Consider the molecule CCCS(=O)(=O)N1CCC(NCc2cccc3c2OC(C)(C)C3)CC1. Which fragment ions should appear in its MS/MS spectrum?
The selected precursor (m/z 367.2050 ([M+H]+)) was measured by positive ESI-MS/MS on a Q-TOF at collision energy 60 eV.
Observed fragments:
mass_to_charge = [119.0496,91.0547,161.0967,105.0704,133.0655,133.1020,128.0624,146.0732];
h = [100,66,42,19,7,5,5,4];
Collision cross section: 187.1
